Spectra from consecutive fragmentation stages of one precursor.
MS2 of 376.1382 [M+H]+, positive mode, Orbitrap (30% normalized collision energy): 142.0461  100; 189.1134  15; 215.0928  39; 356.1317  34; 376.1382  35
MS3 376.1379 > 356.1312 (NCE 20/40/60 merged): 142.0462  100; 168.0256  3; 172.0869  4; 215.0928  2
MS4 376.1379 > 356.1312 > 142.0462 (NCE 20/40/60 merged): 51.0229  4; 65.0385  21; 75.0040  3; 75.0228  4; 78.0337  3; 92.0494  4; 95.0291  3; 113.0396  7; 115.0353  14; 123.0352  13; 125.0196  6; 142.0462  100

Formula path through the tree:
C18H17F3N5O+ -(FH)-> C18H16F2N5O+ -(C11H10N4O)-> C7H6F2N+
formula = C18H16F3N5O
smiles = Cn1nc(-c2cccnc2)cc1CNC(=O)Nc1ccc(C(F)(F)F)cc1
